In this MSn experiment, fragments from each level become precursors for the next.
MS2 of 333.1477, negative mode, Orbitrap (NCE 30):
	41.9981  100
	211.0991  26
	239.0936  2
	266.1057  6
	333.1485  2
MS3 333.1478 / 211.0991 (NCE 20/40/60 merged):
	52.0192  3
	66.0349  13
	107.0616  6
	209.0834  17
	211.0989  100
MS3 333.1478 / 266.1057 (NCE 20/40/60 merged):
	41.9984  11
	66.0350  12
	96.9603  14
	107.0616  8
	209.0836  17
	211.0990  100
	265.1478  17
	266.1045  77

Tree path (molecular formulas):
C18H17N6O-, minus C6H6N2O gives C12H11N4-
Adduct	[M-H]-
Formula	C18H18N6O
Smiles	c1cncc(-c2nc3c(c(NCc4nc(C5CC5)no4)n2)CCC3)c1
